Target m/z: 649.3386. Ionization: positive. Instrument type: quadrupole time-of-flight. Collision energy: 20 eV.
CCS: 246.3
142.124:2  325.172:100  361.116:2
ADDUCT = [2M+H]+
FORMULA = C17H22F2N2O2
FRAGMENTS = 325.172 C17H23F2N2O2+
SMILES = c1cc(F)c(F)c(CCNC(=O)NC2C3CCOC3C2(C)C)c1
NAME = 1-[2-(2,3-difluorophenyl)ethyl]-3-{7,7-dimethyl-2-oxabicyclo[3.2.0]heptan-6-yl}urea
